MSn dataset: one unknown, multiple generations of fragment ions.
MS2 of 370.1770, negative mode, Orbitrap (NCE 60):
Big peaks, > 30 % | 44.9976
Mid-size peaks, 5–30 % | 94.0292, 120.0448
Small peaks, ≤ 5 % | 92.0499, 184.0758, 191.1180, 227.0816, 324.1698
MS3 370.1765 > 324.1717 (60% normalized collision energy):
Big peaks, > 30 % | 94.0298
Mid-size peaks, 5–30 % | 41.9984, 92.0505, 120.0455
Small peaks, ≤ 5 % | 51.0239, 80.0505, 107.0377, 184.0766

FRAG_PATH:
C20H24N3O4- -(CH2O2)-> C19H22N3O2-
How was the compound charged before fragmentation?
[M+HCOO]-
Which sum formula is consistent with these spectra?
C19H23N3O2
Deduced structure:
O=C(NCc1ccccc1)c1ccc(=O)n(CCN2CCCC2)c1
Structure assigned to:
N-BENZYL-6-OXO-1-[2-(PYRROLIDIN-1-YL)ETHYL]-1,6-DIHYDROPYRIDINE-3-CARBOXAMIDE
